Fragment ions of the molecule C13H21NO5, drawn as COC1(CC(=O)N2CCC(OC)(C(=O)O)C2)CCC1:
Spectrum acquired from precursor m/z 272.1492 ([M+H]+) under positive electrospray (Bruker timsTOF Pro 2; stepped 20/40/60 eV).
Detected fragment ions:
INTENSE, above 30% of base peak	240.124, 172.061
MODERATE, 5-30%	144.066, 100.076, 146.082, 272.150, 100.039, 68.049
FAINT, below 5%	198.113, 85.016, 72.044, 98.060, 82.065, 95.049, 126.056, 128.071
